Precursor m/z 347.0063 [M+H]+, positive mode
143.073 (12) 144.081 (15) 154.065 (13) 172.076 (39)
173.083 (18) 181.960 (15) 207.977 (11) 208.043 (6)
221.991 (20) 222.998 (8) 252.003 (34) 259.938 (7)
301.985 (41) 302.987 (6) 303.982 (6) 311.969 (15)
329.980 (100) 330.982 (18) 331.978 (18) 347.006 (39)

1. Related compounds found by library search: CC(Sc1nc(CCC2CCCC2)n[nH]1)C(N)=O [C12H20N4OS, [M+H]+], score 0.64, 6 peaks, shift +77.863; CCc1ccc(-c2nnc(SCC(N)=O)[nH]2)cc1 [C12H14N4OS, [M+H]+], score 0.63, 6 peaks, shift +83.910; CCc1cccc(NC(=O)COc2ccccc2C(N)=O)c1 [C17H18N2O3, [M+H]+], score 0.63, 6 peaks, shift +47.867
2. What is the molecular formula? C12H15BrN2O3S
3. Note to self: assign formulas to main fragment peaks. 329.980 C12H13BrNO3S+; 301.985 C11H13BrNO2S+; 172.076 C11H10NO+
4. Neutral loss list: H3N (ammonia) to 329.980; CH3NO (formamide (or NH3 + CO)) to 301.985
5. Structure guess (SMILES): c1ccc(Br)c(N2CCC(C(N)=O)C2)c1S(C)(=O)=O
6. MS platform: Bruker timsTOF Pro 2
7. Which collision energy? 20/40/60 eV combined
8. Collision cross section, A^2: 159.8
